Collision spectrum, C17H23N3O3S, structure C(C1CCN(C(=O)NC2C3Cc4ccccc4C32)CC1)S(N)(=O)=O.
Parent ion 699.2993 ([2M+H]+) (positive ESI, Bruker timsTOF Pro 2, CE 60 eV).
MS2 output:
mass/charge  Height
205.065  1.00
124.076  0.23
188.039  0.19
179.085  0.10
82.066  0.09
162.059  0.08
81.070  0.05
106.066  0.03
95.050  0.02
129.070  0.02
79.055  0.02
CCS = 252.4
